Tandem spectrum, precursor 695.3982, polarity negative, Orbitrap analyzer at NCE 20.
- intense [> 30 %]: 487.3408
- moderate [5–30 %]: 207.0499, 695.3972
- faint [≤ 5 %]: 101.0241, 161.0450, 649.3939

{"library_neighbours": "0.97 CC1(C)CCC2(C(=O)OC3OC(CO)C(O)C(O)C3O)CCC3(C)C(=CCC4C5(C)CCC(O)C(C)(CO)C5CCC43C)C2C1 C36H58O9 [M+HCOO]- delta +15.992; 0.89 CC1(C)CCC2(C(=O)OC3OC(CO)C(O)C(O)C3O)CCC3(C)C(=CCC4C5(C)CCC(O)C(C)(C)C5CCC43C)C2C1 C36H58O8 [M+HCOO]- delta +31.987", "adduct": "[M+HCOO]-", "neutral_mass": "650.4030", "formula": "C36H58O10", "precursor_ion": "C37H59O12-", "neutral_losses": "CH2O2 (formic acid from the adduct) to 649.3939", "class": "Prenol lipids / Terpene glycosides", "np_class": "Terpenoids / Triterpenoids / Oleanane triterpenoids", "name": "Arjunglucoside II", "smiles": "CC1(C)CCC2(C(=O)OC3OC(CO)C(O)C(O)C3O)CCC3(C)C(=CCC4C5(C)CC(O)C(O)C(C)(CO)C5CCC43C)C2C1", "reported_from": "Combretum quadrangulare, Terminalia engleri, among others"}
